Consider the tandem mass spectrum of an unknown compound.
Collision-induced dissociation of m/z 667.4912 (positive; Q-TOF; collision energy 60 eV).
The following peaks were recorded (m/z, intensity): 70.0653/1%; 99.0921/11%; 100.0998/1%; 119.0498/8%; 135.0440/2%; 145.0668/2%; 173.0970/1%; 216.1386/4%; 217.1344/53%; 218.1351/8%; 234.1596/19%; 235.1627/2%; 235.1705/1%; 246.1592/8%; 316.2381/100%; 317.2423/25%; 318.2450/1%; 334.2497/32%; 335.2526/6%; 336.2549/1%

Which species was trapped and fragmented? [2M+H]+. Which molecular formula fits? C19H31N3O2. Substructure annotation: amide, alcohol, tertiary amine, benzene ring, piperazine. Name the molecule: N-(2-hydroxy-2,3-dimethylbutyl)-3-[(4-methylpiperazin-1-yl)methyl]benzamide. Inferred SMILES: CC(C)C(C)(O)CNC(=O)c1cccc(CN2CCN(C)CC2)c1.
